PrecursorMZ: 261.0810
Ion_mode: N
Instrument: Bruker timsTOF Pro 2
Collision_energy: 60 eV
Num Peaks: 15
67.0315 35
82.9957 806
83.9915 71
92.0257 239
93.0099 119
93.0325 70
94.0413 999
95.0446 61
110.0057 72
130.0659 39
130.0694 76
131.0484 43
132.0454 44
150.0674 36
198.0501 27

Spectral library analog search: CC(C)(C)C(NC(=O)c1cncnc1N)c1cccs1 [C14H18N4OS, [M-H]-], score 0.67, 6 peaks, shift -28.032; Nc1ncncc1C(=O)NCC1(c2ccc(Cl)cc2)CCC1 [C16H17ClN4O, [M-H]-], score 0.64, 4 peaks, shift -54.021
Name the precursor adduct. [M-H]-
Identify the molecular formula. C12H14N4OS
Q: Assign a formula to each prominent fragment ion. 150.0674 C7H8N3O-, 110.0057 C5H4NS-, 94.0413 C4H4N3-, 92.0257 C4H2N3-, 82.9957 C4H3S-
Hydrogen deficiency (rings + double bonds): 8
SMILES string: CCC(NC(=O)c1cncnc1N)c1cccs1
